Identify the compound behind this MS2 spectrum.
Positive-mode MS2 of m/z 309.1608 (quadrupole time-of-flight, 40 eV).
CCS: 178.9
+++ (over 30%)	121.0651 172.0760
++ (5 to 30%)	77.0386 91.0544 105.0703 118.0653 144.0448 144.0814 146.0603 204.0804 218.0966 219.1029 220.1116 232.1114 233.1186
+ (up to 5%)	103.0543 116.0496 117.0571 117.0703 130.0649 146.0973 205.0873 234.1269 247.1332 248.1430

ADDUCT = [M+H]+
PRECURSOR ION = C19H21N2O2+
FRAGMENTS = 172.0760 C11H10NO+, 146.0603 C9H8NO+, 144.0448 C9H6NO+, 121.0651 C8H9O+, 118.0653 C8H8N+, 105.0703 C8H9+, 91.0544 C7H7+, 77.0386 C6H5+
DIAGNOSTIC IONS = 130.0649 = indolylmethyl (quinolinium), 91.0544 = benzyl/tropylium, 77.0386 = phenyl
FORMULA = C19H20N2O2
GROUPS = amide, alcohol, benzene ring, indole
SMILES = CCn1cc(C(=O)NCc2cccc(CO)c2)c2ccccc21
NAME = 1-ethyl-N-{[3-(hydroxymethyl)phenyl]methyl}-1H-indole-3-carboxamide
